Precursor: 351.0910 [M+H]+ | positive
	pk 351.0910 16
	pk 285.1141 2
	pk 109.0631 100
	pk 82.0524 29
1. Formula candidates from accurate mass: C18H14N4O2S (-0.1 ppm), C19H20Cl2O2 (-0.9 ppm), C17H16ClFN2O3 (+1.1 ppm), C16H21Cl2FO3 (-4.2 ppm), C15H20F2O3S2 (+4.4 ppm); 56 CHNOPSFCl formulas within 5 ppm
2. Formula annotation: C18H14N4O2S
3. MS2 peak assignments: 109.0631 C5H7N3+
4. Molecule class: Benzene and substituted derivatives / Biphenyls and derivatives
5. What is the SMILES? N#Cc1ccc(-c2ccc(S(=O)(=O)Nc3cccc(N)n3)cc2)cc1
6. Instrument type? Orbitrap ID-X
7. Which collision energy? stepped or merged NCE 20/30/60
